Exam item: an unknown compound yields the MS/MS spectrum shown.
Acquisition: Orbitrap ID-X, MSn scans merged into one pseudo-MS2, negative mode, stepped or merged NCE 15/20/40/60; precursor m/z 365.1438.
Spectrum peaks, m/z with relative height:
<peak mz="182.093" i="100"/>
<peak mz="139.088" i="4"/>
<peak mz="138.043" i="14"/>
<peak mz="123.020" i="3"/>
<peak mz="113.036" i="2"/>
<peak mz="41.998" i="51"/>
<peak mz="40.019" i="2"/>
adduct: [M-H]-
neutral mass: 366.1503
precursor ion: C17H19F2N4O3-
fragments: 182.093 C8H12N3O2-; 139.088 C7H11N2O-; 138.043 C6H6N2O2-; 41.998 CNO-
diagnostic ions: 41.998 = cyanate
formula: C17H20F2N4O3
rdbe: 9
groups: imide, urea, benzene ring, piperidine, aryl fluoride
smiles: CC(NC(=O)N1CCC2(CC1)NC(=O)N(C)C2=O)c1cccc(F)c1F
